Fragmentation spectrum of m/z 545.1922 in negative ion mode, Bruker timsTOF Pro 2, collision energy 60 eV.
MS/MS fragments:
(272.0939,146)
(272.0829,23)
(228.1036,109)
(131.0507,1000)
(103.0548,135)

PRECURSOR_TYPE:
[2M-H]-
Monoisotopic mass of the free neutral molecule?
273.1001
Molecular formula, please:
C15H15NO4
Identify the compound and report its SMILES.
Cc1c(C(=O)N2CCC(C(=O)O)C2)oc2ccccc12
